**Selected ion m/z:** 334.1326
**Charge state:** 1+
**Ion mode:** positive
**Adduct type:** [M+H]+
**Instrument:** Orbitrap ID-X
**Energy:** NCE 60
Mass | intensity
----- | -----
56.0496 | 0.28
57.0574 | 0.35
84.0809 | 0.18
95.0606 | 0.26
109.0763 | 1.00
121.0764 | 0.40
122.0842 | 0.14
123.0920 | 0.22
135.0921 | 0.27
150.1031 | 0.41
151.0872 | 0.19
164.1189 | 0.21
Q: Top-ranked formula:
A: C17H20ClN3O2
Q: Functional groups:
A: amide, benzene ring, piperidine, pyrazole, aryl chloride
Q: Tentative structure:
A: Cn1cc(C2CCN(C(=O)COc3ccccc3Cl)CC2)cn1
